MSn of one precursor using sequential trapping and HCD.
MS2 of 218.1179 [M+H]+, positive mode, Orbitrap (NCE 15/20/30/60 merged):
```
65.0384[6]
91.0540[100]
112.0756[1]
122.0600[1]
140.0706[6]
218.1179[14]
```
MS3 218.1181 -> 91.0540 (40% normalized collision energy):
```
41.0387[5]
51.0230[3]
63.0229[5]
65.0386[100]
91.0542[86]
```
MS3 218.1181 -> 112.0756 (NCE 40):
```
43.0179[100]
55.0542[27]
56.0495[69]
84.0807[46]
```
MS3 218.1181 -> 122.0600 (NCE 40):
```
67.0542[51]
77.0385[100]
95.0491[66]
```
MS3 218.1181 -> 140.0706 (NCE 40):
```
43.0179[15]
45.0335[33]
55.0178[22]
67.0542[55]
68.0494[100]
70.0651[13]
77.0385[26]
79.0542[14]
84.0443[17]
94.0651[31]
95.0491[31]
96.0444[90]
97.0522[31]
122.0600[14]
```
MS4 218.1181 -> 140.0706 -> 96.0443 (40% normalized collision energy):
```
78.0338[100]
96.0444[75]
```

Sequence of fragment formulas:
C13H16NO2+ -(C6H9NO2)-> C7H7+
C13H16NO2+ -(C7H6O)-> C6H10NO+
C13H16NO2+ -(C6H8O)-> C7H8NO+
C13H16NO2+ -(C6H6)-> C7H10NO2+ -(C2H4O)-> C5H6NO+
{"formula": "C13H15NO2", "smiles": "CC(=O)C1CCC(=O)N1Cc1ccccc1", "name": "5-acetyl-1-benzylpyrrolidin-2-one"}
